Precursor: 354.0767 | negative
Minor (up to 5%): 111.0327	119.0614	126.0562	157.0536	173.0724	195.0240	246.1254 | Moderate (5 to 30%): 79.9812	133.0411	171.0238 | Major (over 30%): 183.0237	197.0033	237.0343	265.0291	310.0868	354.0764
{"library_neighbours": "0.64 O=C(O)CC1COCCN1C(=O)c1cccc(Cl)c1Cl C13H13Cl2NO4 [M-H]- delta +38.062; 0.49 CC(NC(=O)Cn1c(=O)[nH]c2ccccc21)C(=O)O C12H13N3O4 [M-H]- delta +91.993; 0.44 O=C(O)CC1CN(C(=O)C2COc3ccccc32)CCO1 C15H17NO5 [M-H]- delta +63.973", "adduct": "[M-H]-", "formula": "C14H17N3O6S", "fragments": "310.0868 C13H16N3O4S-; 237.0343 C10H9N2O3S-; 183.0237 C7H7N2O2S-", "smiles": "CN(CC(=O)O)C(=O)C1CC(=O)N(c2cccc(S(N)(=O)=O)c2)C1", "instrument": "Bruker timsTOF Pro 2", "collision_energy": "20/40/60 eV combined", "ccs": "174.0"}
